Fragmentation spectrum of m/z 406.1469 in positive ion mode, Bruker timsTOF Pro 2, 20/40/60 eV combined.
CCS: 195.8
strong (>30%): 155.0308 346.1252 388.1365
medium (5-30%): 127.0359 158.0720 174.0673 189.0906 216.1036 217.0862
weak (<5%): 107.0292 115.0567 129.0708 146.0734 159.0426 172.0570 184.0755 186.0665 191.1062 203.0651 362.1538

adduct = [M+H]+
neutral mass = 405.1388
precursor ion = C21H22F2NO5+
neutral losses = H2O (water) to 388.1365, C2H4O2 (acetic acid) to 346.1252
formula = C21H21F2NO5
smiles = COc1cc2c(cc1OC)C(CC(=O)O)N(C(=O)c1cc(F)c(C)cc1F)CC2
